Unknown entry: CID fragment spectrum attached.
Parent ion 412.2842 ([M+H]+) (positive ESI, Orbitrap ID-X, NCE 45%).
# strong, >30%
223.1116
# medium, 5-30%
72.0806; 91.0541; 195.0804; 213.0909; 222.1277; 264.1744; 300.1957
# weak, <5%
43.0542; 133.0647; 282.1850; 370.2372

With [M+H]+ as the ion type, we get M = 412.2842 - 1.0073 = 411.2769.
Candidates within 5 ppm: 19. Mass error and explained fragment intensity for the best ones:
C16H35F2N7O3 -0.1 ppm, 22%
C18H41N3O5S +0.6 ppm, 22%
C26H37NO3 -1.0 ppm, 100%
C21H38ClN5O +1.1 ppm, 24%
C17H39FN5O3P -1.3 ppm, 29%
Of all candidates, C26H37NO3 explains the product ions best (-1.0 ppm, RDBE 9).
What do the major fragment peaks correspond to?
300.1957 C19H26NO2+, loss of C7H12O
264.1744 C19H22N+, loss of C7H16O3
223.1116 C16H15O+, loss of C10H23NO2
213.0909 C14H13O2+, loss of C12H25NO
195.0804 C14H11O+, loss of C12H27NO2
Observed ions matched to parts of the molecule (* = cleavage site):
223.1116 *CCC(c1ccccc1)c1cc(CO)ccc1*
213.0909 *Oc1ccc(CO)cc1C(*)c1ccccc1
195.0804 *c1ccc(CO)cc1C(*)c1ccccc1
Pretty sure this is Fesoterodine, C26H37NO3, SMILES CC(C)C(=O)Oc1ccc(CO)cc1C(CCN(C(C)C)C(C)C)c1ccccc1.
